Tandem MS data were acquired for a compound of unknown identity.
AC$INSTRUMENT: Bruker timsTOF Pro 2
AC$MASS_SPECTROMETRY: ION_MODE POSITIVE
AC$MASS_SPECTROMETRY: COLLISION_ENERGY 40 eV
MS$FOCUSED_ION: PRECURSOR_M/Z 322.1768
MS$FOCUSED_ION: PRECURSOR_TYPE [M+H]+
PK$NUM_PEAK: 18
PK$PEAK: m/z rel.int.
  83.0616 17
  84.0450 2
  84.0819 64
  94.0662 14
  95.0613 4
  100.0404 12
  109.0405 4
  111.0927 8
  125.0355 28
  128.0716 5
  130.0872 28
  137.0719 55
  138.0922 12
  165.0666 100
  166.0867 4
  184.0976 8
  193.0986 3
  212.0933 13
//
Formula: C16H23N3O4
Name: (2R)-1-[3-(3-cyclopentyl-1,2,4-oxadiazol-5-yl)propanoyl]piperidine-2-carboxylic acid
Smiles: O=C(O)C1CCCCN1C(=O)CCc1nc(C2CCCC2)no1
